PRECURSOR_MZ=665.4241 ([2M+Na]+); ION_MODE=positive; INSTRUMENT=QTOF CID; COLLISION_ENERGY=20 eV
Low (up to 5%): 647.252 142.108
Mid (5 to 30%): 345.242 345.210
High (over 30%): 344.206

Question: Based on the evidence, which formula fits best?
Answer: C16H27N5O2
Question: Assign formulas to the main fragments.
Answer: 344.206 C16H27N5NaO2+
Question: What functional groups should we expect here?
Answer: amide
Question: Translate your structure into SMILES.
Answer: CCCCC(NC(=O)c1cn(CC(=O)N(C)C)nn1)C1CCC1
